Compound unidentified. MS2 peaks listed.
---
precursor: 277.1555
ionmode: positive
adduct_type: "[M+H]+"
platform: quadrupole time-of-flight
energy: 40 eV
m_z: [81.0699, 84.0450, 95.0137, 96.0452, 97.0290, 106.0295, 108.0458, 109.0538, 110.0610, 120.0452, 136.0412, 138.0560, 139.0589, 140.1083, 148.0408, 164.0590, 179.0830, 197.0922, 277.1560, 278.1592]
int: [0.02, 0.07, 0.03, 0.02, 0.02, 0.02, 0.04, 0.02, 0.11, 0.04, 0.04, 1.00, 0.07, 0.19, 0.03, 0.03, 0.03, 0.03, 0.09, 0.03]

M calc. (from [M+H]+): 277.1555 - 1.0073 = 276.1482 Da
The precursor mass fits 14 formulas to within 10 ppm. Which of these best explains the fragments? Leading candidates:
C8H20N8OS +0.5 ppm, 91%
C15H20N2O3 +3.0 ppm, 95%
C10H21ClN6O +6.1 ppm, 88%
C9H21N6O2P +6.7 ppm, 85%
C8H17FN8O2 +8.6 ppm, 88%
Most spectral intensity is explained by C15H20N2O3; it sits at +3.0 ppm with RDBE 7.
Taking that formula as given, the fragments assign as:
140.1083 C8H14NO+, loss of C7H7NO2
138.0560 C7H8NO2+, loss of C8H13NO
136.0412 C7H6NO2+, loss of C8H15NO
120.0452 C7H6NO+, loss of C8H15NO2
110.0610 C6H8NO+, loss of C9H13NO2
108.0458 C6H6NO+, loss of C9H15NO2
84.0450 C4H6NO+, loss of C11H15NO2
Matched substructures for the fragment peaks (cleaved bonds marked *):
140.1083 *N1CCOC2CCCCC21
138.0560 *C(=O)c1ccc(=O)n(C)c1
136.0412 *C(=O)c1ccc(=O)n(C)c1
110.0610 *c1ccc(=O)n(C)c1
Note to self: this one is Cn1cc(C(=O)N2CCOC3CCCCC32)ccc1=O, C15H20N2O3.
